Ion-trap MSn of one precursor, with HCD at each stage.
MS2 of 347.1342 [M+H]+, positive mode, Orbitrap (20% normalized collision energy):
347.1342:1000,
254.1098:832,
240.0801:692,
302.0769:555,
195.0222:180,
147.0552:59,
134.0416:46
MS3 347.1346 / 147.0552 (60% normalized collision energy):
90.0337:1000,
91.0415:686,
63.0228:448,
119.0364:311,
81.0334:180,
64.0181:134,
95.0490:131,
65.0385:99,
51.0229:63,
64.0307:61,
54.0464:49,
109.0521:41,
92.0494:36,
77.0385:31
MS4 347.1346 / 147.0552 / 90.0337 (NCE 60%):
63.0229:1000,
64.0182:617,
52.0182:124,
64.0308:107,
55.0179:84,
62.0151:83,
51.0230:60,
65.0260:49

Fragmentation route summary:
C14H21F2N4O2S+, minus C6H14F2N2OS gives C8H7N2O+, minus C2H3NO gives C6H4N+
Formula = C14H20F2N4O2S
Smiles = CN=S(=O)(c1ccc(NC(=O)N2CCC(F)(F)C2)cc1)N(C)C
